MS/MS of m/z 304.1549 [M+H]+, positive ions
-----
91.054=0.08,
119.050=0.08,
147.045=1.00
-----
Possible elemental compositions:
C17H21NO4 (+1.9 ppm), C15H26FNS2 (-4.8 ppm), C10H18FN7O3 (+7.0 ppm), C7H20ClF2N9 (-7.3 ppm); 23 CHNOPSFCl formulas within 10 ppm
What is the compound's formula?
C17H21NO4
Proposed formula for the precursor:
C17H22NO4+
Write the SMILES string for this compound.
CCOC(=O)C1(NC(=O)c2ccc3c(c2)CCO3)CCCC1
Proposed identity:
ethyl 1-(2,3-dihydro-1-benzofuran-5-amido)cyclopentane-1-carboxylate
Instrument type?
Bruker timsTOF Pro 2
Energy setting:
40 eV
CCS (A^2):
171.9
